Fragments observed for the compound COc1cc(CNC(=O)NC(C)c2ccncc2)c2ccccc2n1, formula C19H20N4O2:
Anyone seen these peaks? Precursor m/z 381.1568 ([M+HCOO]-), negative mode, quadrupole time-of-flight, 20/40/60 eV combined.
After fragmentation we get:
tall [over 30%]: 187.088 [C11H11N2O-]; 335.151 [C19H19N4O2-]
medium [5 to 30%]: 172.064; 171.056 [C10H7N2O-]; 158.061 [C10H8NO-]; 143.038; 213.067 [C12H9N2O2-]
CCS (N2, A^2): 266.6
